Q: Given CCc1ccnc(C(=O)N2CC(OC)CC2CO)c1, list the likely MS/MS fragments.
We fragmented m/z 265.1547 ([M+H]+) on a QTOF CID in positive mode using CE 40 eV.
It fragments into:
77.039:91[C6H5+] 79.055:104[C6H7+] 80.050:60[C5H6N+] 82.066:172[C5H8N+] 106.066:999[C7H8N+] 114.092:177[C6H12NO+] 124.077:115[C7H10NO+] 134.061:34[C8H8NO+] 175.088:54[C10H11N2O+] 189.104:42[C11H13N2O+] 215.120:26[C13H15N2O+] 247.145:98[C14H19N2O2+]
